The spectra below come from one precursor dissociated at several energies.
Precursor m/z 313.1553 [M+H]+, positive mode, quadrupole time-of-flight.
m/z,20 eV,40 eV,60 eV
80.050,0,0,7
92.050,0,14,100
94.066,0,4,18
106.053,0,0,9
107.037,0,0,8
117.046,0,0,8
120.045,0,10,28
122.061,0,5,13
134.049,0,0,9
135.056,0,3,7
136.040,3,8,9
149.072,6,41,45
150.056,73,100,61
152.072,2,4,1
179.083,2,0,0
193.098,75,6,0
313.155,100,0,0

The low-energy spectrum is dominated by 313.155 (C18H21N2O3+), the high-energy spectrum by 92.050 (C6H6N+).
1. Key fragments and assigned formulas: 193.098 C10H13N2O2+, 150.056 C8H8NO2+, 149.072 C8H9N2O+, 122.061 C7H8NO+, 120.045 C7H6NO+, 94.066 C6H8N+, 92.050 C6H6N+
2. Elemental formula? C18H20N2O3
3. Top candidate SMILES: COc1nc(C)ccc1C(=O)N1CCOCC1c1ccccc1
